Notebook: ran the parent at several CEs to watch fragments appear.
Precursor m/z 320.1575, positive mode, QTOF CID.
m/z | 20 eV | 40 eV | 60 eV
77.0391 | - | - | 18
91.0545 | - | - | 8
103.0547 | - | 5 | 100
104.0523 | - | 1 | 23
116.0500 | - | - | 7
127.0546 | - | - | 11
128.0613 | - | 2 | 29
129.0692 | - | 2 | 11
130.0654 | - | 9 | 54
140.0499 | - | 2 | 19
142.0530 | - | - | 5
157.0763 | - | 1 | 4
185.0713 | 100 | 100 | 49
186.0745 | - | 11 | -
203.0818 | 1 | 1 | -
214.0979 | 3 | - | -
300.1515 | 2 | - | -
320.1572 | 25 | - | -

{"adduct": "[M+H]+", "fragments": "185.0713 C11H9N2O+, 140.0499 C10H6N+, 77.0391 C6H5+", "formula": "C17H19F2N3O", "smiles": "Cc1c(-c2ccccc2)n[nH]c1C(=O)N1CCC(F)(F)C(C)C1"}
